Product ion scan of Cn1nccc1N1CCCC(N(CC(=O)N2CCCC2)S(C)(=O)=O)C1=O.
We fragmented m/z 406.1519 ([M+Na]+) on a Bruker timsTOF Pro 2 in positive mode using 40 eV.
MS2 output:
high (over 30%)	326.1592,229.1064,406.1507
mid (5 to 30%)	201.0892,190.1079,135.0653,175.0843,189.0970
